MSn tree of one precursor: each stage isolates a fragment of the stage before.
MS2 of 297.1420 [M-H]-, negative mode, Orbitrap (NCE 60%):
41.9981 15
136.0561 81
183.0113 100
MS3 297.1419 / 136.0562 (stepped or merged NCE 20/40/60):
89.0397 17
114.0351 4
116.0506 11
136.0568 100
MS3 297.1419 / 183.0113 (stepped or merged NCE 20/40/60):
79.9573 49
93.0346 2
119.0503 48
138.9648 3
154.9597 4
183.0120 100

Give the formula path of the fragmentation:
C15H19F2N2O2-, minus C7H12FNO2 gives C8H7FN-
Formula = C15H20F2N2O2
Smiles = CC1(C)OCCC1NC(=O)NCc1ccc(C(F)F)cc1
Name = 1-{[4-(difluoromethyl)phenyl]methyl}-3-(2,2-dimethyloxolan-3-yl)urea
